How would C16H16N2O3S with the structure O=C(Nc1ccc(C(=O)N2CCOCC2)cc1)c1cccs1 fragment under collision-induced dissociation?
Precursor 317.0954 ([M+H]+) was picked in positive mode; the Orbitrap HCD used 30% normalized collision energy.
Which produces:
<peaks>
230.0273|100 C12H8NO2S+
121.0284|16
317.0958|8 C16H17N2O3S+
110.9902|6 C5H3OS+
</peaks>
